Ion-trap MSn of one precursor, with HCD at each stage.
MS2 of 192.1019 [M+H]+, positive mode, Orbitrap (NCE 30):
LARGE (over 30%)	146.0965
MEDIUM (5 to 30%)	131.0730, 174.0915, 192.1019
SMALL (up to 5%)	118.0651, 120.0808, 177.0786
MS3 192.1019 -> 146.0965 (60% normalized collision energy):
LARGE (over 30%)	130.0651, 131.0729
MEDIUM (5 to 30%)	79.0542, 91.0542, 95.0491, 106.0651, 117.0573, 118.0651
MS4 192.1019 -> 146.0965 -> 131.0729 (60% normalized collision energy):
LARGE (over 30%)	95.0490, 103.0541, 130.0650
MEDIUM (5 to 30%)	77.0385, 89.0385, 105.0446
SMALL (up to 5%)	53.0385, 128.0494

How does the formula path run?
C11H14NO2+ -(CH2O2)-> C10H12N+ -(CH3)-> C9H9N+
- MolecularFormula: C11H13NO2
- Identify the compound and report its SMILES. CN1CC(C(=O)O)Cc2ccccc21
